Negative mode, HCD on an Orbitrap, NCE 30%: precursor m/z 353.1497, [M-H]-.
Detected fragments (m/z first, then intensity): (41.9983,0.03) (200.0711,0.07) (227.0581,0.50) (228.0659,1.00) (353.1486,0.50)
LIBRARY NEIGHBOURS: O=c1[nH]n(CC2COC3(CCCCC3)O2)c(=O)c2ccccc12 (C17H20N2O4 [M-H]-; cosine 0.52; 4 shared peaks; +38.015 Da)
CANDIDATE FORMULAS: C15H23ClN6O2 (-0.4 ppm), C20H22N2O4 (-2.8 ppm), C18H21F3N2O2 (+4.1 ppm); 31 CHNOPSFCl formulas within 5 ppm
FORMULA: C20H22N2O4
PRECURSOR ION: C20H21N2O4-
FRAGMENTS: 228.0659 C13H10NO3-; 227.0581 C13H9NO3-; 200.0711 C12H10NO2-
DIAGNOSTIC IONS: 41.9983 = cyanate
SMILES: NC(=O)c1cccc(-c2cc(OC(=O)NC3CCCCC3)ccc2O)c1
